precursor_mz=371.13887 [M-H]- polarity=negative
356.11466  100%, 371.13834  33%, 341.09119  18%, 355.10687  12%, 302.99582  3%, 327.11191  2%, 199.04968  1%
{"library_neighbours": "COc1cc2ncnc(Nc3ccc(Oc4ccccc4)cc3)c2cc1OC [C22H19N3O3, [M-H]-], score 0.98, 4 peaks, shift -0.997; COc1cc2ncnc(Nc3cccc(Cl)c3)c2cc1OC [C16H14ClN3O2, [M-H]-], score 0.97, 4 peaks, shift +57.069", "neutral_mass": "372.1474", "candidate_formulas": "C18H21ClN6O (-1.0 ppm), C23H20N2O3 (-3.3 ppm), C14H27F2N2O3PS (+3.6 ppm), C19H16N8O (+3.9 ppm), C17H25ClF4O2 (-4.8 ppm); 49 CHNOPSFCl formulas within 5 ppm", "formula": "C23H20N2O3", "groups": "methoxy, aniline nitrogen, benzene ring, pyridine", "smiles": "COc1cc2nccc(Nc3cccc(Oc4ccccc4)c3)c2cc1OC", "instrument": "Orbitrap ID-X", "collision_energy": "NCE 30%"}
